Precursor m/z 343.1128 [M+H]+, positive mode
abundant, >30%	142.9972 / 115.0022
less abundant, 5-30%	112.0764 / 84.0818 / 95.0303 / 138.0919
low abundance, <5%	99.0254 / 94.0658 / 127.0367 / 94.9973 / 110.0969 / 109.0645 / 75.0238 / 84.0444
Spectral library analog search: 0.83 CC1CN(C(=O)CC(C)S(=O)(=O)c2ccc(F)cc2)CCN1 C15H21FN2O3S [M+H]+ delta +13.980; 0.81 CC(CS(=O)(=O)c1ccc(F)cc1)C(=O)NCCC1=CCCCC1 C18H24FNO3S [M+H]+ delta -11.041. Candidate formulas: C14H17F2N4O2P (-0.6 ppm), C15H19FN2O4S (+1.7 ppm), C11H18N8OS2 (+3.0 ppm); 86 CHNOPSFCl formulas within 10 ppm. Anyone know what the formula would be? C15H19FN2O4S. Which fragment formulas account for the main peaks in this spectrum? 142.9972 C6H4FOS+, 138.0919 C8H12NO+, 112.0764 C6H10NO+, 95.0303 C6H4F+, 84.0818 C5H10N+. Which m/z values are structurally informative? 84.0818 = tetrahydropyridinium (piperidine type). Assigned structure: NC(=O)C1CCN(C(=O)CCS(=O)(=O)c2ccc(F)cc2)CC1. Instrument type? Bruker timsTOF Pro 2. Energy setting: 60 eV. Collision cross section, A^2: 175.7.
